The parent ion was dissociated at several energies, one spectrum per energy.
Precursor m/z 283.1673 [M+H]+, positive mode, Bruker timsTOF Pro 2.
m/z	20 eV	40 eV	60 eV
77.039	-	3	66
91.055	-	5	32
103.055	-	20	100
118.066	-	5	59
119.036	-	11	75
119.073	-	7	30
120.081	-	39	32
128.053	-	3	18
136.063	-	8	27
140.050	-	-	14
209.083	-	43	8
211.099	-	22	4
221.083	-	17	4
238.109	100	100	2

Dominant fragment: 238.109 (C13H12N5+) at low energy, 103.055 (C8H7+) at high energy.
Formula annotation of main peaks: 238.109 C13H12N5+; 221.083 C13H9N4+; 136.063 C5H6N5+; 120.081 C8H10N+; 119.073 C8H9N+; 119.036 C5H3N4+; 118.066 C8H8N+; 103.055 C8H7+
Determine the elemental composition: C15H18N6
Inferred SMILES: c1cccc(C(CNc2ncnc3[nH]ncc23)N(C)C)c1
